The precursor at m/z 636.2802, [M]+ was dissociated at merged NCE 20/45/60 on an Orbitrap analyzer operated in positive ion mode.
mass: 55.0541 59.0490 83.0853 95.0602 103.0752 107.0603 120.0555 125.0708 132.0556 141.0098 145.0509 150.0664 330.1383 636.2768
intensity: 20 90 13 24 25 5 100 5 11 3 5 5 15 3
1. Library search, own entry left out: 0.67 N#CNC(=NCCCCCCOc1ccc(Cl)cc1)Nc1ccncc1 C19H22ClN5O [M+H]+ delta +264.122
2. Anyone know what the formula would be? C30H43ClN5O8+
3. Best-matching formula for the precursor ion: C30H43ClN5O8+
4. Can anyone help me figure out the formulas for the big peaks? 330.1383 C18H21ClN3O+; 132.0556 C7H6N3+; 120.0555 C6H6N3+; 103.0752 C5H11O2+; 95.0602 C5H7N2+; 83.0853 C6H11+; 59.0490 C3H7O+; 55.0541 C4H7+
5. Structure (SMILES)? c1cc(OCCCCCCN=C(NC#N)Nc2cc[n+](COC(=O)OCCOCCOCCOCCOC)cc2)ccc1Cl
6. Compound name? Teglarinad
